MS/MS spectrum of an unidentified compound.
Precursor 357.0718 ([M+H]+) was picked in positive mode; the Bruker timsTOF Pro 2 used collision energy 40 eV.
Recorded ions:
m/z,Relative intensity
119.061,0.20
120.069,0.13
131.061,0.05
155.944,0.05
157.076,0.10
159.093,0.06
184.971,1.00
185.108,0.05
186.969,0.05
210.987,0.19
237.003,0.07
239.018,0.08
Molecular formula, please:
C17H17BrN4
Structure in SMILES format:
Brc1cccnc1N1CCC(c2c[nH]c3ncccc23)CC1
